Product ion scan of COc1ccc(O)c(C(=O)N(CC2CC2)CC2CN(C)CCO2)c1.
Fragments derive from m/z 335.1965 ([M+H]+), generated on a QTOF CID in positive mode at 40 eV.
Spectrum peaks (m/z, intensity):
# STRONG
114.0919 [C6H12NO+] 131.1186 [C6H15N2O+] 151.0398 [C8H7O3+] 185.1657 [C10H21N2O+]
# MEDIUM
88.0763 [C4H10NO+] 95.0497 [C6H7O+] 100.0763 [C5H10NO+] 123.0449 [C7H7O2+]
# WEAK
72.0815 [C4H10N+] 84.0815 [C5H10N+] 102.0917 [C5H12NO+] 112.0763 [C6H10NO+] 142.1236 [C8H16NO+] 156.1387 [C9H18NO+] 163.0400 [C9H7O3+] 163.0759 [C10H11O2+] 177.0916 205.0863 [C12H13O3+]
Collision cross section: 178.3
